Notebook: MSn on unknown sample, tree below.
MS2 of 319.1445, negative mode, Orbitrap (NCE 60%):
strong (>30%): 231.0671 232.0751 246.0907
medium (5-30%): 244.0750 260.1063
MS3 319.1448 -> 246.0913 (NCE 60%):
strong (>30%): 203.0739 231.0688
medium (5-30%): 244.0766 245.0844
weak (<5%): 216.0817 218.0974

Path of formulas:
C20H19N2O2- -(C3H7NO)-> C17H12NO-
Adduct: [M-H]-
Formula: C20H20N2O2
Smiles: COc1cccc(-c2[nH]c3ccccc3c2C2CCC(=O)N2C)c1
